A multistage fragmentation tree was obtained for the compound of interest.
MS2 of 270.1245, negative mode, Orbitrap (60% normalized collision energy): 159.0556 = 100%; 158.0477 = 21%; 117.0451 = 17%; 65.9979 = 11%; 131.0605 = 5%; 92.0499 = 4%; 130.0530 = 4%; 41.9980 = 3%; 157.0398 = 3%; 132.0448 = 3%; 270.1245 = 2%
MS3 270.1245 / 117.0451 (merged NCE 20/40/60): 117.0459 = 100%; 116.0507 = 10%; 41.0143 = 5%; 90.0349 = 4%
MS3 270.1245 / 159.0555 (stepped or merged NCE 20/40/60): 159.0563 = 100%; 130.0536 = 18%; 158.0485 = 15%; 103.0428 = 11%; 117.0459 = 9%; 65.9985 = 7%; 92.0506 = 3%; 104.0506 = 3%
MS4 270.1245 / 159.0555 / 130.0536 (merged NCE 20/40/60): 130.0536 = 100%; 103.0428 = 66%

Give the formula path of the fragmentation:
C15H16N3O2-, minus C6H9NO gives C9H7N2O-, minus CHO gives C8H6N2-
Question: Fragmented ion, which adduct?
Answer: [M-H]-
Question: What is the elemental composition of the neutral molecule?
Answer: C15H17N3O2
Question: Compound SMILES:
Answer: O=C(CC1CCNC1)Nc1cccc(-c2cnco2)c1
